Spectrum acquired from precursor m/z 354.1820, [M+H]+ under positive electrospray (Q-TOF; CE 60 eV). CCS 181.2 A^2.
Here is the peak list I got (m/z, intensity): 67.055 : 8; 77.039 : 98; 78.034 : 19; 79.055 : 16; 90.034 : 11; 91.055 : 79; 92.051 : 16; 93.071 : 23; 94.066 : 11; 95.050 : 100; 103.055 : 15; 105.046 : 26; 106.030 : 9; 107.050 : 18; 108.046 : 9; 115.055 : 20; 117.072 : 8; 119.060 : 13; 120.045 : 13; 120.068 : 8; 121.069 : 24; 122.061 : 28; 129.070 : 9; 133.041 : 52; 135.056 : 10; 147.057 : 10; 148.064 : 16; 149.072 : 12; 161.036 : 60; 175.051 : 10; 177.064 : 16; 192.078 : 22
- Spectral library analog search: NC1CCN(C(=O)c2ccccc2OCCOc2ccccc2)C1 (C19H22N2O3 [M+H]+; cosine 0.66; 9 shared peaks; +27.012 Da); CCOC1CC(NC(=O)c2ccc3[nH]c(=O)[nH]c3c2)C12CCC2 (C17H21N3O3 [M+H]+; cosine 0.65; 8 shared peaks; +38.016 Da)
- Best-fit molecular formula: C20H23N3O3
- Write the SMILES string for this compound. Cc1cc(C(=O)N2CCCCCC2c2ccc(C)o2)c2c(C)noc2n1
